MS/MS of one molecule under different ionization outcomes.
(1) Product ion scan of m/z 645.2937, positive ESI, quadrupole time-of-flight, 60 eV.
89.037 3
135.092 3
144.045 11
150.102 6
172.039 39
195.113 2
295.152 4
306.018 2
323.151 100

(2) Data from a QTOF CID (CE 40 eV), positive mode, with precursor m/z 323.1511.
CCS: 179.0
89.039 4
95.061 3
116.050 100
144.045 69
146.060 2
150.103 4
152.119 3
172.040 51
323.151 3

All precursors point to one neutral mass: 322.1432 from 645.2937 as [2M+H]+, 322.1438 from 323.1511 as [M+H]+.
Which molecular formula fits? C18H18N4O2. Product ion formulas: from the [M+H]+ precursor, 172.040 C10H6NO2+; 150.103 C8H12N3+; 144.045 C9H6NO+; 116.050 C8H6N+; 95.061 C5H7N2+. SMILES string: O=C(c1cc(O)nc2ccccc12)N1CCC(c2ccn[nH]2)CC1. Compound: 4-[4-(1H-pyrazol-5-yl)piperidine-1-carbonyl]quinolin-2-ol.
